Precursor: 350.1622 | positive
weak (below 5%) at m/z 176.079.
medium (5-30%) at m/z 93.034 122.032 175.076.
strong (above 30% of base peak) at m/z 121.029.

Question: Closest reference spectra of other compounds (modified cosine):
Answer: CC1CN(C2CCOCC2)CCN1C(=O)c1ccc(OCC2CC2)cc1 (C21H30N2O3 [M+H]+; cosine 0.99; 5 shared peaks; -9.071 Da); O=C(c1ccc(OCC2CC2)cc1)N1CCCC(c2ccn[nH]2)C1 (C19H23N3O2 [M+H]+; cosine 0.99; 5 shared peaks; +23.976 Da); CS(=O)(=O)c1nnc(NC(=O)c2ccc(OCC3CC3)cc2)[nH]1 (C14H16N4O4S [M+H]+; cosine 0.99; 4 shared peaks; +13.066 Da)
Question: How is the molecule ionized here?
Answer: [M+H]+
Question: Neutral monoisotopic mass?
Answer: 349.1539
Question: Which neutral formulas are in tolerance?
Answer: C19H19N5O2 (+3.0 ppm), C16H23ClF3N3 (+4.8 ppm), C10H25ClFN5O5 (+6.0 ppm), C9H25FN5O6P (+6.5 ppm), C14H27F4NS2 (+8.1 ppm); 53 CHNOPSFCl formulas within 10 ppm
Question: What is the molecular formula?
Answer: C19H19N5O2
Question: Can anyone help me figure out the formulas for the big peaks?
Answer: 175.076 C11H11O2+, 121.029 C7H5O2+, 93.034 C6H5O+
Question: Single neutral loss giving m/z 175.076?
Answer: C8H9N5
Question: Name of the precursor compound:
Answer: 4-(cyclopropylmethoxy)-N-[1-(6-methylpyridazin-3-yl)-1H-pyrazol-5-yl]benzamide
Question: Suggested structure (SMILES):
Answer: Cc1ccc(-n2nccc2NC(=O)c2ccc(OCC3CC3)cc2)nn1
Question: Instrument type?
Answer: Bruker timsTOF Pro 2
Question: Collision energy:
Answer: 40 eV
Question: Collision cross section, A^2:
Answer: 190.6
